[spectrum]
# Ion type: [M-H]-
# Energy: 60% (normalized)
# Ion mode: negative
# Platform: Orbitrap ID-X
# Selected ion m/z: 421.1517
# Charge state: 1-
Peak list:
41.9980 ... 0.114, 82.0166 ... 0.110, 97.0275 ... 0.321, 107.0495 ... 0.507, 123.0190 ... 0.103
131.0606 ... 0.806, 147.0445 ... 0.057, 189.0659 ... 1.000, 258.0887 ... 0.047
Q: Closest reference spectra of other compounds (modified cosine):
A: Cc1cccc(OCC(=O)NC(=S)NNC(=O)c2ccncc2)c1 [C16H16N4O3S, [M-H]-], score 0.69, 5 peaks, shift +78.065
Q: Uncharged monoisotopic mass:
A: 422.1590
Q: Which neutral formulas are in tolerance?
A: C22H22N4O5 (-0.1 ppm), C18H27FO10 (+0.4 ppm), C14H27Cl2F3N6O (+3.4 ppm), C15H24F6N4OS (+3.5 ppm); 89 CHNOPSFCl formulas within 5 ppm
Q: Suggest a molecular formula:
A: C22H22N4O5
Q: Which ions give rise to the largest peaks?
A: 258.0887 C13H12N3O3-, 147.0445 C9H7O2-, 97.0275 C3H3N3O-, 41.9980 CNO-
Q: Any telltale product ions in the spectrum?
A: 41.9980 = cyanate
Q: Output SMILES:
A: COc1ccc(N2CC(c3nnc(NC(=O)COc4ccc(C)cc4)o3)CC2=O)cc1
